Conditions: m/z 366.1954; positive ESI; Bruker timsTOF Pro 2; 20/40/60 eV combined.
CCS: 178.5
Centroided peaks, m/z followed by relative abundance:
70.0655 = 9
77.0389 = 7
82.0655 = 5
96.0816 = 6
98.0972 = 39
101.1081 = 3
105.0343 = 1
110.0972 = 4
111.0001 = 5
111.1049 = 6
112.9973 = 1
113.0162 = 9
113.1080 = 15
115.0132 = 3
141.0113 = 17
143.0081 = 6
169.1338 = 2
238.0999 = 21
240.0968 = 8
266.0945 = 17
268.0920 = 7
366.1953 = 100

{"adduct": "[M+H]+", "formula": "C19H28ClN3O2", "smiles": "CN1CCN(CC2CCN(C(=O)COc3ccccc3Cl)CC2)CC1", "name": "2-(2-chlorophenoxy)-1-{4-[(4-methylpiperazin-1-yl)methyl]piperidin-1-yl}ethan-1-one"}
